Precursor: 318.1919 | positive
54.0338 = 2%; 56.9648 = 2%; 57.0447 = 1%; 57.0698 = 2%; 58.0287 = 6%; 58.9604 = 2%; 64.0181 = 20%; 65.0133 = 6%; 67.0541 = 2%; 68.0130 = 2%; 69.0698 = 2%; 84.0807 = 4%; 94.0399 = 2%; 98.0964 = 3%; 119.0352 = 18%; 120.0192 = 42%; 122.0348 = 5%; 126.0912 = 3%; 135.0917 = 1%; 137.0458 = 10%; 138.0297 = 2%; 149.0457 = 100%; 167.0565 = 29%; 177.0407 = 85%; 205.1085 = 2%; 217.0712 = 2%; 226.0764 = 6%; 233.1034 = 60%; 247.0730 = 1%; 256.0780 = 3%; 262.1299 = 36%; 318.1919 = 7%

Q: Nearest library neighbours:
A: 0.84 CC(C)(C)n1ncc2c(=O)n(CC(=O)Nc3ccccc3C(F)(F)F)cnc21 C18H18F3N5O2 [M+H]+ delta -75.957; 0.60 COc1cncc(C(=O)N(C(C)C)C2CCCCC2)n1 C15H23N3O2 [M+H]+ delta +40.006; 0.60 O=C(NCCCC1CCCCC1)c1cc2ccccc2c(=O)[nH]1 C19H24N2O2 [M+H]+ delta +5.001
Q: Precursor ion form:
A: [M+H]+
Q: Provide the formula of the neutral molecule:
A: C16H23N5O2
Q: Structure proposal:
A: CC(C)(C)n1ncc2c(=O)n(CC(=O)NC3CCCC3)cnc21
Q: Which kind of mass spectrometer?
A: Orbitrap ID-X, MSn scans merged into one pseudo-MS2
Q: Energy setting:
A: stepped or merged NCE 15/20/40/60
